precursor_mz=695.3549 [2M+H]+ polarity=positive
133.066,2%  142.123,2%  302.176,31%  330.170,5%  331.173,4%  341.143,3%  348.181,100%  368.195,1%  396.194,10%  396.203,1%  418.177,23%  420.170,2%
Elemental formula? C19H25NO5. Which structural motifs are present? carboxylic acid, amide, benzene ring. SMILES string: C1(C(=O)NC2(C(=O)O)CC(OCC)C2(C)C)CCOc2ccccc21. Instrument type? Bruker timsTOF Pro 2. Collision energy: stepped 20/40/60 eV. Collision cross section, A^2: 269.1.
